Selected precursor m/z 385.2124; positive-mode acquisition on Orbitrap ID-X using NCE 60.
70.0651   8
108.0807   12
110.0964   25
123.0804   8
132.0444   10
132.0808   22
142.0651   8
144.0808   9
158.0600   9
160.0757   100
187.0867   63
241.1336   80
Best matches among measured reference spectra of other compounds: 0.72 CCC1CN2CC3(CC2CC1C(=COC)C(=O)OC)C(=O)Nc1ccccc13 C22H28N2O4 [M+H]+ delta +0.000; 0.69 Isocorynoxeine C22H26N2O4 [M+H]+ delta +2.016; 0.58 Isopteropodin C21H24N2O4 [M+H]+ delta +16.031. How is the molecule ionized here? [M+H]+. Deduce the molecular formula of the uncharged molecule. C22H28N2O4. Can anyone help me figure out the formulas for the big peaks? 241.1336 C15H17N2O+, 187.0867 C11H11N2O+, 160.0757 C10H10NO+, 132.0808 C9H10N+, 110.0964 C7H12N+. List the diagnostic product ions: 70.0651 = pyrrolinium (proline/pyrrolidine immonium). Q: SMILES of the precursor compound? CCC1CN2CCC3(C(=O)Nc4ccccc43)C2CC1C(=COC)C(=O)OC. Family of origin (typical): Rubiaceae.
